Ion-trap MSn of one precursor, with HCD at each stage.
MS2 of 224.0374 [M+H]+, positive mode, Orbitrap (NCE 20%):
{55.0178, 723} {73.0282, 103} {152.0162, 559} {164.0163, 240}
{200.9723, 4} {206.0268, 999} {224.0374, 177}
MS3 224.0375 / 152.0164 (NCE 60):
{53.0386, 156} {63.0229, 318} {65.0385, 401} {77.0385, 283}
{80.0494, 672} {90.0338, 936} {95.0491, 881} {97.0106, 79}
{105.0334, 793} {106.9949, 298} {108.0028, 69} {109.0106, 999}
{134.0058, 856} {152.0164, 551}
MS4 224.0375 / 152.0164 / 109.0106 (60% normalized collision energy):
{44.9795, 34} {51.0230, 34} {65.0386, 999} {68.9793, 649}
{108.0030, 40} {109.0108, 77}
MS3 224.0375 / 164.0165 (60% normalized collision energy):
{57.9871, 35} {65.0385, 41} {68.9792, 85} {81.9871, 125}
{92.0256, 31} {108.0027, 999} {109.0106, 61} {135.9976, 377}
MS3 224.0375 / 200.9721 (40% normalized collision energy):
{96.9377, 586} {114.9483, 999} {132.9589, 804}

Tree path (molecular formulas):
C10H10NO3S+, minus C3H4O2 gives C7H6NOS+, minus CHNO gives C6H5S+
C10H10NO3S+, minus C2H4O2 gives C8H6NOS+
FORMULA	C10H9NO3S
SMILES	O=C(O)CCn1sc2ccccc2c1=O
